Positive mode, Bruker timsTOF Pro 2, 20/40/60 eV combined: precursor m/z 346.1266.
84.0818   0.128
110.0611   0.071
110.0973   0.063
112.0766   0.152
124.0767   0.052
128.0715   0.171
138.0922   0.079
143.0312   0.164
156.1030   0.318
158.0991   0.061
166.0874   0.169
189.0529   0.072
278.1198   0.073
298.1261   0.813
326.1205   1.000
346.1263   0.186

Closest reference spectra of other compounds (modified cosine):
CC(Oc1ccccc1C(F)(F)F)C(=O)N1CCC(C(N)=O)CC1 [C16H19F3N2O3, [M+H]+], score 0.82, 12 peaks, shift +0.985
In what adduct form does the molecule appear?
[M+H]+
Candidate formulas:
C16H18F3NO4 (+1.5 ppm), C12H25FNO5PS (+5.3 ppm), C10H17FN9O2P (-9.7 ppm); 67 CHNOPSFCl formulas within 10 ppm
Composition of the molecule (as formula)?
C16H18F3NO4
Major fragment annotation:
326.1205 C16H18F2NO4+; 156.1030 C8H14NO2+; 128.0715 C6H10NO2+
Mass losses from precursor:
FH (hydrogen fluoride) to 326.1205
Translate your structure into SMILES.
CC(Oc1ccccc1C(F)(F)F)C(=O)N1CCCC(C(=O)O)C1
